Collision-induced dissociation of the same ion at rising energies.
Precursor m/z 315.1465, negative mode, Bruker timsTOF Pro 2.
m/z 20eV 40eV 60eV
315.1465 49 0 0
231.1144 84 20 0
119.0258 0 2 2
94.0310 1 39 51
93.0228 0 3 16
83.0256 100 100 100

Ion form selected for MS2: [M-H]-
What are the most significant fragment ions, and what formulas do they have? 231.1144 C13H15N2O2-; 94.0310 C5H4NO-; 83.0256 C3H3N2O-
Which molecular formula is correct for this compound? C16H20N4O3
Identify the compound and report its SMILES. Cc1nc(C2(NC(=O)c3ccc(O)nc3)CCCCCC2)no1
